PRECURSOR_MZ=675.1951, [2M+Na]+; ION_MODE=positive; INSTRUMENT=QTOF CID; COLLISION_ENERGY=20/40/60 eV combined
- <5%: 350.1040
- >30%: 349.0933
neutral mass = 326.1033
formula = C15H19ClN2O4
precursor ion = C30H38Cl2N4NaO8+
